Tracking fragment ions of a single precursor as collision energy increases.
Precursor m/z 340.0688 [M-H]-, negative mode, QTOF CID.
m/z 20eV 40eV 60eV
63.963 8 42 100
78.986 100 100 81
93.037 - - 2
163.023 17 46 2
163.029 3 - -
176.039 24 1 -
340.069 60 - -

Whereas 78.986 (CH3O2S-) is the most intense fragment under gentle conditions, 63.963 (O2S-) prevails under harsh ones.
{"formula": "C15H19NO4S2", "smiles": "c1(-c2ccc(C(=O)NCC(C)(C)S(C)(=O)=O)s2)ccc(C)o1", "name": "N-(2-methanesulfonyl-2-methylpropyl)-5-(5-methylfuran-2-yl)thiophene-2-carboxamide"}
